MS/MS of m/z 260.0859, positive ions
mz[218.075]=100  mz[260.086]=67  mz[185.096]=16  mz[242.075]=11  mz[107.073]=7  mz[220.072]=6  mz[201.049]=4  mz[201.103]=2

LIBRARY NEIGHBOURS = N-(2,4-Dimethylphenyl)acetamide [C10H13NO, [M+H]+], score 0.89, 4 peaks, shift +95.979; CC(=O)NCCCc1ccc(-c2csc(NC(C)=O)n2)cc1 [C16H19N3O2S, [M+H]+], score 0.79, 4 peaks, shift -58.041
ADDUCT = [M+H]+
CANDIDATE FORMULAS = C9H16ClF2NO3 (-0.2 ppm), C13H13N3OS (+2.7 ppm), C8H8F3N7 (-2.7 ppm), C9H13N3O6 (-7.0 ppm), C5H9F4N7O (-7.1 ppm); 25 CHNOPSFCl formulas within 10 ppm
FORMULA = C13H13N3OS
FRAGMENTS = 242.075 C13H12N3S+, 218.075 C11H12N3S+, 107.073 C7H9N+
RDBE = 9
SMILES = CC(=O)Nc1ccc(Sc2ncccn2)cc1C
INSTRUMENT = Bruker timsTOF Pro 2
COLLISION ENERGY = 20 eV
CCS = 158.1
